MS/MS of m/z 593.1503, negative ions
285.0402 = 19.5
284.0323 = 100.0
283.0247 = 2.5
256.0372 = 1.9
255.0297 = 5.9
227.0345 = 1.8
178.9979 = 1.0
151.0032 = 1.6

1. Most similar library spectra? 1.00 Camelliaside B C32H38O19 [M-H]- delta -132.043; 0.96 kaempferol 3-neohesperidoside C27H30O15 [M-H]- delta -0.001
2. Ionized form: [M-H]-
3. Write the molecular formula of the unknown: C27H30O15
4. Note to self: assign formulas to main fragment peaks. 285.0402 C15H9O6-; 284.0323 C15H8O6-; 255.0297 C14H7O5-
5. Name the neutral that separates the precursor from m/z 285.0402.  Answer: C12H20O9
6. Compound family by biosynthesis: Shikimates and Phenylpropanoids / Flavonoids
7. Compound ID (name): Kaempferol-3-O-glucosyl(1-2)rhamnoside
8. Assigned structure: C1(C)OC(Oc2c(-c3ccc(O)cc3)oc3cc(O)cc(O)c3c2=O)C(OC2OC(CO)C(O)C(O)C2O)C(O)C1O
9. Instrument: Orbitrap ID-X
10. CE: 45% (normalized)
